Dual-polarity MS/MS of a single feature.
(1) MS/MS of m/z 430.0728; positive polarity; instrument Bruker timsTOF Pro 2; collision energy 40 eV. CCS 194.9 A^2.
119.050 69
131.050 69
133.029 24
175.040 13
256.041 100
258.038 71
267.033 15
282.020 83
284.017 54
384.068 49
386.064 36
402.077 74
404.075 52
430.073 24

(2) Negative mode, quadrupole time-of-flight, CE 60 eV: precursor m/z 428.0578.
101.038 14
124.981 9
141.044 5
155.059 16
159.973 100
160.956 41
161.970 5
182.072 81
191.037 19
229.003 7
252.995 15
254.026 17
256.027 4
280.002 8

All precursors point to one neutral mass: 429.0655 from 430.0728 as [M+H]+, 429.0651 from 428.0578 as [M-H]-.
formula	C21H17Cl2N3O3
fragments	from the [M-H]- precursor, 280.002 C12H8Cl2N3O-; 101.038 C8H5-
smiles	Cc1nn(-c2ccc(Cl)c(Cl)c2)c(NC(=O)C2Cc3ccccc3C(=O)O2)c1C
name	N-[1-(3,4-dichlorophenyl)-3,4-dimethyl-1H-pyrazol-5-yl]-1-oxo-3,4-dihydro-1H-2-benzopyran-3-carboxamide
